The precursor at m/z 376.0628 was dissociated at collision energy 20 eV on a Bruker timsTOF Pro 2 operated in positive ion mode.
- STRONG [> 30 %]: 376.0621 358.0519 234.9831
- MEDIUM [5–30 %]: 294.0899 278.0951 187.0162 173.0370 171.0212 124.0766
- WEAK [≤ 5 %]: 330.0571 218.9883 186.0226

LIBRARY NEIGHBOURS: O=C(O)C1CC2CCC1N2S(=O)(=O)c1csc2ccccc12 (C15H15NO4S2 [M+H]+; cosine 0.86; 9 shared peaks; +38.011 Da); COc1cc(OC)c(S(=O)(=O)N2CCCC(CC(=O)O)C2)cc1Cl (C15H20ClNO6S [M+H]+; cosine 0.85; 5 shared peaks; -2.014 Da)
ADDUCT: [M+H]+
FORMULA: C15H18ClNO6S
PRECURSOR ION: C15H19ClNO6S+
FRAGMENTS: 358.0519 C15H17ClNO5S+; 234.9831 C8H8ClO4S+; 124.0766 C7H10NO+
NEUTRAL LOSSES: H2O (water) to 358.0519
SMILES: COc1cc(OC)c(S(=O)(=O)N2C3CCC2C(C(=O)O)C3)cc1Cl
